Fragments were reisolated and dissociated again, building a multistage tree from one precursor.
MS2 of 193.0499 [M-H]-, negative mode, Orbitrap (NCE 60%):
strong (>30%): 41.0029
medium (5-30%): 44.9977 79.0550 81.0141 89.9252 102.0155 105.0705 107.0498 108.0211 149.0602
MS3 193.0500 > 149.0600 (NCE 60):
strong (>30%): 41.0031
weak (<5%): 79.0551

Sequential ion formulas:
C10H9O4- -(CO2)-> C9H9O2-
From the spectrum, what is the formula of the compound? C10H10O4. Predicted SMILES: O=C(O)C1COc2cc(O)ccc2C1.
